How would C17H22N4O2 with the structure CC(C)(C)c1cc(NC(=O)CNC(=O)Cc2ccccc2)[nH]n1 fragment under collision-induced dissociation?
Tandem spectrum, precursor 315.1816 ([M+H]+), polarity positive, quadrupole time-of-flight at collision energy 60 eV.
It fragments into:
Intense: 84.0557 [C3H6N3+],91.0545 [C7H7+],140.1189 [C7H14N3+]
Moderate: 110.0720,124.0873 [C6H10N3+],125.0952
Faint: 65.0383,96.0565 [C4H6N3+],97.0634,103.0542 [C8H7+],120.0809 [C8H10N+],137.0948
CCS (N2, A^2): 184.5
